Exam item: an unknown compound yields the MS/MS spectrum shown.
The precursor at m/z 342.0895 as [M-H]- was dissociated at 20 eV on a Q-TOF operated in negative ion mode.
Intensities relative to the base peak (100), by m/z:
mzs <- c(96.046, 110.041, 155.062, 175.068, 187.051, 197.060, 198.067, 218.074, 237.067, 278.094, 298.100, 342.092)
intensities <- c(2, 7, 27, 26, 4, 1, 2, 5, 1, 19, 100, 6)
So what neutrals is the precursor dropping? CO2 (carbon dioxide) to 298.100
Formula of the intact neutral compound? C17H14FN3O4
Write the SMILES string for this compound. Cc1c(C(=O)NCc2ccc(C(=O)O)o2)cnn1-c1ccccc1F
